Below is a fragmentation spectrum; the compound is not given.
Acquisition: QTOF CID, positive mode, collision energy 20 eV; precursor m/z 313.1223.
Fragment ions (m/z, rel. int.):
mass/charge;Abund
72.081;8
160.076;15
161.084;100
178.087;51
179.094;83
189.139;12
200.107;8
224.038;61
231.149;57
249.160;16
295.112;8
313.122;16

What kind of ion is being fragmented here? [M+H]+. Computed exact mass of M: 312.1144. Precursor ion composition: C14H21N2O4S+. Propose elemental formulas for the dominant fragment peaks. 295.112 C14H19N2O3S+; 224.038 C10H10NO3S+; 179.094 C10H13NO2+; 178.087 C10H12NO2+; 161.084 C10H11NO+; 160.076 C10H10NO+; 72.081 C4H10N+. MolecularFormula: C14H20N2O4S. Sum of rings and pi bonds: 6. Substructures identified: carboxylic acid; aniline nitrogen; sulfonamide; benzene ring; pyrrolidine. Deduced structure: CN(c1cccc(CCC(=O)O)c1)S(=O)(=O)N1CCCC1.
